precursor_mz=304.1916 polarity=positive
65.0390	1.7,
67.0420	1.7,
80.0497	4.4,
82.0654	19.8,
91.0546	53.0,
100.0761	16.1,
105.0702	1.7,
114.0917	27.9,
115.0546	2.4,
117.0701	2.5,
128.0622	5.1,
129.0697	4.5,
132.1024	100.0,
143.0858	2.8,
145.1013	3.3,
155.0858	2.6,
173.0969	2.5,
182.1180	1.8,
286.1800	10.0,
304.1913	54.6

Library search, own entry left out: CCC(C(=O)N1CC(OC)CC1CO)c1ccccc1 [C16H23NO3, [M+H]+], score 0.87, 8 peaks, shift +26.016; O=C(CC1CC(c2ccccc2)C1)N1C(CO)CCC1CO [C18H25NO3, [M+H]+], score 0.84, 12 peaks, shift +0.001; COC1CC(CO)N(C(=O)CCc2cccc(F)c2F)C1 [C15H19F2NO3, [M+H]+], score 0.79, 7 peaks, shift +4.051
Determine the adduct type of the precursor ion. [M+H]+
Possible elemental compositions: C11H25N7OS (+0.6 ppm), C18H25NO3 (+2.9 ppm), C8H23F2N7O3 (+4.2 ppm), C15H29NO3S (-8.2 ppm); 12 CHNOPSFCl formulas within 10 ppm
Proposed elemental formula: C18H25NO3
Calculated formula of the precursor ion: C18H26NO3+
Which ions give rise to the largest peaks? 286.1800 C18H24NO2+, 132.1024 C6H14NO2+, 129.0697 C10H9+, 128.0622 C10H8+, 114.0917 C6H12NO+, 100.0761 C5H10NO+, 91.0546 C7H7+, 82.0654 C5H8N+
Parent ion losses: H2O (water) to 286.1800
Predicted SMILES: COC1CC(CO)N(C(=O)CC2CC(c3ccccc3)C2)C1
Identify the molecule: 1-[(2S,4S)-2-(hydroxymethyl)-4-methoxypyrrolidin-1-yl]-2-(3-phenylcyclobutyl)ethan-1-one
MS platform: Bruker timsTOF Pro 2
Collision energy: stepped 20/40/60 eV
CCS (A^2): 167.1
